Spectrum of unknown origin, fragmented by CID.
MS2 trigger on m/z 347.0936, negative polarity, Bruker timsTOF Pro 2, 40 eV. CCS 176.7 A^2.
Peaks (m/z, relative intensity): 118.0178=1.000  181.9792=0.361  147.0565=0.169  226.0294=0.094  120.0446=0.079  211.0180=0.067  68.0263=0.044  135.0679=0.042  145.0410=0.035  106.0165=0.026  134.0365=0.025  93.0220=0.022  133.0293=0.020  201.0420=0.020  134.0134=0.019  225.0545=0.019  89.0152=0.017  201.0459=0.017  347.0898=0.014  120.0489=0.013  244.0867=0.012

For [M-H]- the neutral molecule weighs 347.0936 + 1.0073 = 348.1009.
Elemental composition C14H16N6O3S (+1.2 ppm, RDBE 10), picked from 105 formulas within 10 ppm.
Fragment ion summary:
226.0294 C8H8N3O3S-, loss of C6H7N3
211.0180 C8H7N2O3S-, loss of C6H8N4
147.0565 C8H7N2O-, loss of C6H8N4O2S
135.0679 C6H7N4-, loss of C8H8N2O3S
68.0263 C2H2N3-, loss of C12H13N3O3S
The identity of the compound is CCc1noc2ncc(S(=O)(=O)NC3CCCn4ncnc43)cc12, formula C14H16N6O3S.
